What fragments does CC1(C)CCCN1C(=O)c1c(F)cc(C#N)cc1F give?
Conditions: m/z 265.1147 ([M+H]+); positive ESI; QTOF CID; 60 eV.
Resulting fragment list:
>30% | 88.0186; 111.0046 [C6HF2+]; 138.0154 [C7H2F2N+]; 166.0102 [C8H2F2NO+]; 166.0211
5-30% | 118.0087 [C7HFN+]
<5% | 93.0121 [C6H2F+]; 167.0381
CCS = 156.6
